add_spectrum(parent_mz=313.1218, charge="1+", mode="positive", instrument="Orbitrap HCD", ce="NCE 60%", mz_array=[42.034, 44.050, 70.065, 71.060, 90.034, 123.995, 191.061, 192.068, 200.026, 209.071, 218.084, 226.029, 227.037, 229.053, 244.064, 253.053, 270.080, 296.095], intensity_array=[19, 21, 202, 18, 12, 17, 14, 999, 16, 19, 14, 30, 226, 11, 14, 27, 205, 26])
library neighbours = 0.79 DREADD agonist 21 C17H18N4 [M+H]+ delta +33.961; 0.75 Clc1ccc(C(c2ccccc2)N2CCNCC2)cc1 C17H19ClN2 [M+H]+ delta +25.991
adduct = [M+H]+
formula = C17H17ClN4
fragments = 270.080 C15H13ClN3+; 227.037 C13H8ClN2+; 192.068 C13H8N2+
smiles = Clc1ccc2c(c1)N=C(N1CCNCC1)c1ccccc1N2
name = N-Desmethylclozapine
